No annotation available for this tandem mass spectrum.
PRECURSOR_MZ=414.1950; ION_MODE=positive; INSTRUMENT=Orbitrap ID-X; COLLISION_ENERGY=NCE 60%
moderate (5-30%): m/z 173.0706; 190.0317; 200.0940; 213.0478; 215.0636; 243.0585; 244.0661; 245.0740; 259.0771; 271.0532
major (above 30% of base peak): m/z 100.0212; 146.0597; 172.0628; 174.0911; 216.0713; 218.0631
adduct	[M+H]+
neutral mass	413.1885
formula	C21H27N5O2S
smiles	CCOc1ccc(-n2nnc(-c3nc(C)c(C(=O)NCCC(C)C)s3)c2C)cc1
